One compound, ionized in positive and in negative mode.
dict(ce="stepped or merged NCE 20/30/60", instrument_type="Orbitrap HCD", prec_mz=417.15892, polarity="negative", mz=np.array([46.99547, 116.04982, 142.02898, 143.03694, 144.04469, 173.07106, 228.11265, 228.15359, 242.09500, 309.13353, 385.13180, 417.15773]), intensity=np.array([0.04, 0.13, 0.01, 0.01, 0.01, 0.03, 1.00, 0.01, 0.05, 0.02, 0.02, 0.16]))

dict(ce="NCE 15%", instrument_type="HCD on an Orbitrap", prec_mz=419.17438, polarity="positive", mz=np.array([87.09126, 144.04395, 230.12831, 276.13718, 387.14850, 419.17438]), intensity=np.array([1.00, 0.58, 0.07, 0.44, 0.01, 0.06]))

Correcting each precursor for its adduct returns 418.1662 from 417.15892 as [M-H]-; 418.1671 from 419.17438 as [M+H]+.
1. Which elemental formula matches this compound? C20H26N4O4S
2. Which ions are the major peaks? from the [M-H]- precursor, 228.11265 C13H14N3O-, 116.04982 C8H6N-, 46.99547 CH3S-
3. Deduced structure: COC(=O)C(CCSC)NC(=O)N1CCN(C(=O)c2c[nH]c3ccccc23)CC1
